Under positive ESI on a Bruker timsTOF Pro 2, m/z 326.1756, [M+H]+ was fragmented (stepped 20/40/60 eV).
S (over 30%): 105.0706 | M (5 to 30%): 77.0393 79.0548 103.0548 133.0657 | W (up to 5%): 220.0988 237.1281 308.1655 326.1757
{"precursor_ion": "C20H24NO3+", "fragments": "308.1655 C20H22NO2+; 220.0988 C12H14NO3+; 133.0657 C9H9O+; 105.0706 C8H9+; 103.0548 C8H7+; 79.0548 C6H7+; 77.0393 C6H5+", "neutral_losses": "H2O (water) to 308.1655", "formula": "C20H23NO3", "rdbe": "10", "smiles": "Cc1ccc(CN(CCO)C(=O)C2OCCc3ccccc32)cc1"}
